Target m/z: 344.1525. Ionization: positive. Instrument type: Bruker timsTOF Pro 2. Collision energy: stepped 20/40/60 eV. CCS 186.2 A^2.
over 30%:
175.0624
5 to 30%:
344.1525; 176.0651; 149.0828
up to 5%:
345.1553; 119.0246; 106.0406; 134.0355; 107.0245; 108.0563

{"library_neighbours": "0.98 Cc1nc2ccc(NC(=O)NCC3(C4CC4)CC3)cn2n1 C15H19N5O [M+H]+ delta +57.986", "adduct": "[M+H]+", "neutral_mass": "343.1445", "candidate_formulas": "C17H18FN5O2 (+2.2 ppm), C10H26N5O4PS (+2.7 ppm), C13H26FNO6S (-3.7 ppm), C13H27Cl2N3O3 (+6.6 ppm), C15H28Cl2FNO2 (-8.4 ppm); 50 CHNOPSFCl formulas within 10 ppm", "formula": "C17H18FN5O2", "smiles": "COc1ccc(C(C)NC(=O)Nc2ccc3nc(C)nn3c2)cc1F", "name": "1-[1-(3-fluoro-4-methoxyphenyl)ethyl]-3-{2-methyl-[1,2,4]triazolo[1,5-a]pyridin-6-yl}urea"}
